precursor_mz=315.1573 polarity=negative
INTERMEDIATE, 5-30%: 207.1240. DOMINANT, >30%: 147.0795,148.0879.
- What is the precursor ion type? [M-H]-
- What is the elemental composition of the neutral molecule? C15H20N6O2
- Double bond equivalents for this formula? 9
- In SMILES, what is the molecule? n1[nH]c(C2CC(OC)CN2C(=O)c2cn[nH]c2C)nc1C1CC1
- MS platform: Bruker timsTOF Pro 2
- CE: 60 eV
- Collision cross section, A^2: 196.1
